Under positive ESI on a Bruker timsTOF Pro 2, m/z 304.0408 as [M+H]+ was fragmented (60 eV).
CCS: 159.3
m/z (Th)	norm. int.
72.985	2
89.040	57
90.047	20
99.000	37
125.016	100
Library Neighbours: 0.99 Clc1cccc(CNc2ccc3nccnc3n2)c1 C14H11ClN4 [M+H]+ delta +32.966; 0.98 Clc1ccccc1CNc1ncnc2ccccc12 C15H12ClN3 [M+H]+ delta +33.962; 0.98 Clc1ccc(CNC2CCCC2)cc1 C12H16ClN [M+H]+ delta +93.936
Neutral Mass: 303.0332
Formula: C12H14ClNO4S
Precursor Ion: C12H15ClNO4S+
Smiles: Cc1c(Cl)cccc1S(=O)(=O)N1CCC(C(=O)O)C1
Name: 1-(3-chloro-2-methylbenzenesulfonyl)pyrrolidine-3-carboxylic acid
